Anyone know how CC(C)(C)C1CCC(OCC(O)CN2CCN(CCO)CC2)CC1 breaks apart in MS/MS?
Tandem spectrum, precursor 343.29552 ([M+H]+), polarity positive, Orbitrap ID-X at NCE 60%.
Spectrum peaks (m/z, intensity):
# Big peaks (30-100%)
55.05402, 57.06966, 83.08524, 205.15477
# Mid-size peaks (5-30%)
41.03849, 69.06961, 70.06480, 71.08536, 84.08048, 88.07535, 97.07571, 97.10097, 98.08371, 100.07533, 118.08591, 128.09407, 143.11774, 187.14377
